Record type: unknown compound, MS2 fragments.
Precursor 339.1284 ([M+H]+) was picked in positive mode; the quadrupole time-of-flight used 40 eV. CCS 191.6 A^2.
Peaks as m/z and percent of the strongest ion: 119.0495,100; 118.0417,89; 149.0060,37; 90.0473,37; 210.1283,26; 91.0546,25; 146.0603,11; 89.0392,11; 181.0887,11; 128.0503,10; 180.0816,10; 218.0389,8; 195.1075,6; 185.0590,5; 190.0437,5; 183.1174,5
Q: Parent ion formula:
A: C18H19N4OS+
Q: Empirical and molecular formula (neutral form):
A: C18H18N4OS
Q: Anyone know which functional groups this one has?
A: amide, thioether, benzene ring
Q: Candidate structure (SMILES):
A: CCc1cccc(NC(=O)c2ccc(CSc3nnc[nH]3)cc2)c1
Q: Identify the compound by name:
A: N-(3-ethylphenyl)-4-[(4H-1,2,4-triazol-3-ylsulfanyl)methyl]benzamide
